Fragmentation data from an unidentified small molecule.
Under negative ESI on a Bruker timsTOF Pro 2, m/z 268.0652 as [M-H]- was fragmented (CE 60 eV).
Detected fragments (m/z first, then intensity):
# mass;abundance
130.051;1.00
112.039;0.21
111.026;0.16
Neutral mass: 269.0722
Ion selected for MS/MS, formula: C12H14NO4S-
How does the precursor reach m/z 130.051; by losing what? C7H6OS
Chemical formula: C12H15NO4S
Output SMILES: O=C(O)C1CN(C(=O)CCc2cccs2)CCO1
